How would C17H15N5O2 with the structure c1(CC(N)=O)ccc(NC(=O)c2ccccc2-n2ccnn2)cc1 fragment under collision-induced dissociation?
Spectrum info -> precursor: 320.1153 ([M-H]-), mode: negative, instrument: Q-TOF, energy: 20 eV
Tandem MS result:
149.0721 : 14
158.0488 : 51
173.0718 : 3
233.0723 : 8
247.0874 : 5
249.1038 : 100
290.0926 : 3
292.1103 : 15
320.1167 : 18
